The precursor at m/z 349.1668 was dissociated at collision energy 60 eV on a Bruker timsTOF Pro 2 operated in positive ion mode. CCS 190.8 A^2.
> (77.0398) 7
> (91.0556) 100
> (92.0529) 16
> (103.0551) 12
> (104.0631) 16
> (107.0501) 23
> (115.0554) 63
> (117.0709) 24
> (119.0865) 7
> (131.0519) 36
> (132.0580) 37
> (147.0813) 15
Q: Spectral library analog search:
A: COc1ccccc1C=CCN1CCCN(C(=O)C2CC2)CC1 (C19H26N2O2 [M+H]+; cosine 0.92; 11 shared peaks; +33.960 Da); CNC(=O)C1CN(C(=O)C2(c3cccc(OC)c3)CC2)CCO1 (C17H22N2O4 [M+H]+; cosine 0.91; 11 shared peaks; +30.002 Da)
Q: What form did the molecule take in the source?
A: [M+H]+
Q: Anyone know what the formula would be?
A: C20H20N4O2
Q: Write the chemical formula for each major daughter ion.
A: 132.0580 C7H6N3+; 115.0554 C9H7+; 91.0556 C7H7+
Q: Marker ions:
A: 77.0398 = phenyl
Q: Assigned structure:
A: COc1cccc(C2(C(=O)Nc3ccn(Cc4ccncc4)n3)CC2)c1
